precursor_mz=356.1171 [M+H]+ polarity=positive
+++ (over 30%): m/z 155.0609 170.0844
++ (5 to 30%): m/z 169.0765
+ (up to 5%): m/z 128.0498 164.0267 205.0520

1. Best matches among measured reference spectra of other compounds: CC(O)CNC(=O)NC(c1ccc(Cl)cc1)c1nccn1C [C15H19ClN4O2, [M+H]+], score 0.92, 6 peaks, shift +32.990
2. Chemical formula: C19H18ClN3O2
3. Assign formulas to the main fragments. 205.0520 C11H10ClN2+; 170.0844 C11H10N2+; 169.0765 C11H9N2+; 155.0609 C10H7N2+
4. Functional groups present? amide, benzene ring, imidazole, aryl chloride
5. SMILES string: c1cnc(C(NC(=O)COc2ccccc2)c2ccc(Cl)cc2)n1C
6. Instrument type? Bruker timsTOF Pro 2
7. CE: 60 eV
8. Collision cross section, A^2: 181.7
